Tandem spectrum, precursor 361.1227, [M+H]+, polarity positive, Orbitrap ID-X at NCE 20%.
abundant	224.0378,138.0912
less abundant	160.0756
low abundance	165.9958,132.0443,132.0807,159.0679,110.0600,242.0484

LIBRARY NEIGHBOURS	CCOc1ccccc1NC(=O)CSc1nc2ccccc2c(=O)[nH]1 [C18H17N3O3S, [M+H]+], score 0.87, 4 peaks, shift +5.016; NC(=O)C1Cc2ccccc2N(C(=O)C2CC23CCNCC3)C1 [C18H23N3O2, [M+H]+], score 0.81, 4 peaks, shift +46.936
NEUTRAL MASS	360.1144
CANDIDATE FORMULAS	C17H18FN4O2P (+0.8 ppm), C14H27F2O2PS2 (-1.1 ppm), C18H26ClFS2 (+1.6 ppm), C20H22Cl2N2 (-1.6 ppm), C18H20N2O4S (+2.9 ppm); 55 CHNOPSFCl formulas within 5 ppm
FORMULA	C18H20N2O4S
FRAGMENTS	224.0378 C10H10NO3S+; 165.9958 C7H4NO2S+; 138.0912 C8H12NO+; 132.0443 C8H6NO+
GROUPS	amide; aniline nitrogen; sulfonamide; benzene ring
SMILES	CCOc1ccccc1NC(=O)c1ccccc1NS(=O)(=O)C1CC1
